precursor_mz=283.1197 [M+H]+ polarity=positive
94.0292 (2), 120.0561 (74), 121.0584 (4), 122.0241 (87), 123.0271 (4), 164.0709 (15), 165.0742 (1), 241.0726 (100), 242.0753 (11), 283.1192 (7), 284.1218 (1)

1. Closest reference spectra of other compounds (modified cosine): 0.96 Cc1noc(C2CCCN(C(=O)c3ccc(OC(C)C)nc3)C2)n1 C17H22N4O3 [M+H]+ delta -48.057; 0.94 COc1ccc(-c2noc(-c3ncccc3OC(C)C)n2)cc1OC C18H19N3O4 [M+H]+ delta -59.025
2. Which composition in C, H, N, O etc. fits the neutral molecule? C15H14N4O2
3. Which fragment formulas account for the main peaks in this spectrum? 241.0726 C12H9N4O2+, 120.0561 C6H6N3+
4. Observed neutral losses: C3H6 (propene) to 241.0726
5. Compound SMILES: CC(C)Oc1ncccc1-c1nc(-c2ccccn2)no1
6. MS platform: Bruker timsTOF Pro 2
7. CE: 20 eV
